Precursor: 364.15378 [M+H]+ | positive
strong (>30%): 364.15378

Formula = C22H21NO4
Rdbe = 13
Instrument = Orbitrap ID-X
Collision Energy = NCE 20%
